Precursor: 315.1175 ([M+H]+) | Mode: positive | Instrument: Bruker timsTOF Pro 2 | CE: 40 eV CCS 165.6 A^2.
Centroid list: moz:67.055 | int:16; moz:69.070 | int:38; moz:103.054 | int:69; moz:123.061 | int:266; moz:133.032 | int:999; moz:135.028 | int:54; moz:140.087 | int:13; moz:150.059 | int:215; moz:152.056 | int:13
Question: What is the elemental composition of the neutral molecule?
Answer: C14H19FN2O3S
Question: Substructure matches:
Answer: urea, benzene ring, aryl fluoride
Question: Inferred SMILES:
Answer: O=C(NCCc1cccc(F)c1)NCC1CCS(=O)(=O)C1
Question: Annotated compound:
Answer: 3-[(1,1-dioxo-1lambda6-thiolan-3-yl)methyl]-1-[2-(3-fluorophenyl)ethyl]urea
